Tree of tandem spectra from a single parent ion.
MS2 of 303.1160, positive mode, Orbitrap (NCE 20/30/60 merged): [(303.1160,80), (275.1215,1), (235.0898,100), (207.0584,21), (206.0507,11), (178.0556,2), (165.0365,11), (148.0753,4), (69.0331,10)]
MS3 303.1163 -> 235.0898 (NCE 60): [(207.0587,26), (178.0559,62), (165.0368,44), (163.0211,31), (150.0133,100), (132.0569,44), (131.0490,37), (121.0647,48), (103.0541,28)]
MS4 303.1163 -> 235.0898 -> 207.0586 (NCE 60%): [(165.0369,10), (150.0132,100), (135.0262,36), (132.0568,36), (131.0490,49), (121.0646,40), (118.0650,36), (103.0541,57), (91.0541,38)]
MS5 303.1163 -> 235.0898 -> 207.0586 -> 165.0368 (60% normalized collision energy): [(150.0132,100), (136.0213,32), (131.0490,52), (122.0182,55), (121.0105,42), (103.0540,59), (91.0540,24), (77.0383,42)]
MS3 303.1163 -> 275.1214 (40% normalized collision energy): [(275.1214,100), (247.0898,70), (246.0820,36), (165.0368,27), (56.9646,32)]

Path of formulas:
C16H19N2O2S+ -(C4H4O)-> C12H15N2OS+ -(C2H4)-> C10H11N2OS+ -(CH2N2)-> C9H9OS+
C16H19N2O2S+ -(CO)-> C15H19N2OS+
By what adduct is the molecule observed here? [M+H]+. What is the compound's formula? C16H18N2O2S. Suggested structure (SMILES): CCOc1ccc(-c2nc(NC(=O)C3CC3)sc2C)cc1.
